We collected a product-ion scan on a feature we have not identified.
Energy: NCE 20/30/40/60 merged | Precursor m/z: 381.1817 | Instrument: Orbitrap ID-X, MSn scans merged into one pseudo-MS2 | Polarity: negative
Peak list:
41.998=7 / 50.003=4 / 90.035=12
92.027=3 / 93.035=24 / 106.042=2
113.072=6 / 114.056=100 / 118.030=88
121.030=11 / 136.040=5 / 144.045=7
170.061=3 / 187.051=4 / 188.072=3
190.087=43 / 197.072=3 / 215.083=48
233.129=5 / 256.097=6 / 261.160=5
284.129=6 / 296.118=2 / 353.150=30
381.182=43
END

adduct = [M-H]-
neutral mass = 382.1893
precursor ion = C22H25N2O4-
neutral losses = C2H4 (ethylene) to 353.150
formula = C22H26N2O4
groups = amide, phenol, benzene ring, pyrrolidine
smiles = c1(C(=O)N2CCCC2C(=O)NCCc2ccc(O)cc2)ccccc1OCC
